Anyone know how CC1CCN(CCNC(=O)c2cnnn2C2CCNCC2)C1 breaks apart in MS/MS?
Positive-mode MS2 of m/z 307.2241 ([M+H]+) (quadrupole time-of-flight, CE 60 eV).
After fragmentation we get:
mass=77.0390;height=7 (C6H5+) | mass=80.0501;height=10 (C5H6N+) | mass=82.0655;height=31 (C5H8N+)
mass=84.0811;height=61 (C5H10N+) | mass=86.0962;height=12 (C5H12N+) | mass=94.0653;height=16 (C6H8N+)
mass=95.0359;height=19 (C3H3N4+) | mass=96.0194;height=100 (C3H2N3O+) | mass=98.0970;height=93 (C6H12N+)
mass=99.0559;height=69 (C4H7N2O+) | mass=106.0654;height=6 | mass=110.0971;height=6 (C7H12N+)
mass=111.0561;height=23 (C5H7N2O+) | mass=112.1125;height=97 (C7H14N+) | mass=139.0617;height=63 (C5H7N4O+)
mass=155.1186;height=16 (C8H15N2O+)
